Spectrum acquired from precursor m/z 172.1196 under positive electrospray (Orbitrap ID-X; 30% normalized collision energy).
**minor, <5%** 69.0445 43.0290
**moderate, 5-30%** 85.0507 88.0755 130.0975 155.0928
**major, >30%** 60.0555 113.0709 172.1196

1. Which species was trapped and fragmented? [M+H]+
2. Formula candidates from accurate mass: C6H13N5O (+1.8 ppm)
3. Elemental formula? C6H13N5O
4. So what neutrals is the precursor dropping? H3N (ammonia) to 155.0928, C4H9NO (morpholine) to 85.0507
5. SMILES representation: N=C(N=C(N)N)N1CCOCC1
6. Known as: N-carbamimidoylmorpholine-4-carboximidamide
